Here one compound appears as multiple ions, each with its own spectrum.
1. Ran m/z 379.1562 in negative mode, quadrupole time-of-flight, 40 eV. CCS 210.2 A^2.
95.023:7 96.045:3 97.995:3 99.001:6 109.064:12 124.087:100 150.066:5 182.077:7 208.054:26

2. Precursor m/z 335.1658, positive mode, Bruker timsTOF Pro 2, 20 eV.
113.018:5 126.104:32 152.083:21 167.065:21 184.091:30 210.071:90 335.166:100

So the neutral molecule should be 334.1580 from 379.1562 as [M+HCOO]-, 334.1585 from 335.1658 as [M+H]+.
Q: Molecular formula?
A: C15H22N6OS
Q: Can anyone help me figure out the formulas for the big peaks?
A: from the [M+H]+ precursor, 210.071 C9H12N3OS+; 184.091 C8H14N3S+; 167.065 C8H11N2S+; 152.083 C7H10N3O+; 126.104 C6H12N3+
Q: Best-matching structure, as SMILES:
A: c1cnc(N2CCC(NC(=O)Nc3cn(C)nc3CC)CC2)s1
Q: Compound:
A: 3-(3-ethyl-1-methyl-1H-pyrazol-4-yl)-1-[1-(1,3-thiazol-2-yl)piperidin-4-yl]urea
